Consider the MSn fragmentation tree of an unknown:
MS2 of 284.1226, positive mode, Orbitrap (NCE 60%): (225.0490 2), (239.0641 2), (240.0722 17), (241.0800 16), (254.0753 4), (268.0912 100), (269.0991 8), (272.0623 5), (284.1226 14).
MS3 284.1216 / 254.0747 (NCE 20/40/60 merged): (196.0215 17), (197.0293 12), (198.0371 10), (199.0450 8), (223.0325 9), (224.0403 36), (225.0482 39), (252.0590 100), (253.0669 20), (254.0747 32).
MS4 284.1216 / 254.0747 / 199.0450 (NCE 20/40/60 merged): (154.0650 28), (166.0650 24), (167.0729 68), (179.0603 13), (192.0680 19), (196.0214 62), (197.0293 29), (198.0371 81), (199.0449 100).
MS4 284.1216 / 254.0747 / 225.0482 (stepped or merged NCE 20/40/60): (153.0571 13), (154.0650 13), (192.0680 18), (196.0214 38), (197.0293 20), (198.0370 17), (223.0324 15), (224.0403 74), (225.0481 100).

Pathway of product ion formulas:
C16H18N3S+, minus C2H6 gives C14H12N3S+, minus CH3N gives C13H9N2S+
Adduct	[M]+
Formula	C16H18N3S+
Class	Organoheterocyclic compounds / Benzothiazines
Smiles	CN(C)c1ccc2nc3ccc(=[N+](C)C)cc-3sc2c1
Name	3-N,3-N,7-N,7-N-tetramethylphenothiazin-5-ium-3,7-diamine
